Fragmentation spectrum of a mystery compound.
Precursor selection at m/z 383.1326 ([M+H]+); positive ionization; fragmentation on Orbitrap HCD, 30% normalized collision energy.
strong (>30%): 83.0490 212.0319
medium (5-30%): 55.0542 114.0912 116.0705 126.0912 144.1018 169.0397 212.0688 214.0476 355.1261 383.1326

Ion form [M+H]+; neutral M computed as 383.1326 - 1.0073 = 382.1253.
Mass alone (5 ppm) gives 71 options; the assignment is C17H17F3N4O3, error +0.1 ppm, RDBE 10.
Interpreting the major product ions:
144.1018 C7H14NO2+, loss of C10H4F3N3O
126.0912 C7H12NO+, loss of C10H6F3N3O2
114.0912 C6H12NO+, loss of C11H6F3N3O2
83.0490 C5H7O+, loss of C12H11F3N4O2
55.0542 C4H7+, loss of C13H11F3N4O3
Parts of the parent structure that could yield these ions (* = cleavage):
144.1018 *N1CCOCC12CCOC2
83.0490 *CC1(*)CCOC1
This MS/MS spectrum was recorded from O=C(c1cn(-c2cccc(C(F)(F)F)c2)nn1)N1CCOCC12CCOC2, which has the formula C17H17F3N4O3.
